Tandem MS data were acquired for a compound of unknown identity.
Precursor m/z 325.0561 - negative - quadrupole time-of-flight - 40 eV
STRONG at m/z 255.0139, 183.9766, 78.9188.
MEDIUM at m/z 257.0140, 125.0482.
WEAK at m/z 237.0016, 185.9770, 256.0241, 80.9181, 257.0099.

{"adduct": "[M-H]-", "formula": "C14H19BrN2O2", "smiles": "Cc1cc(Br)ccc1NC(=O)CN(C)C(=O)C(C)C"}
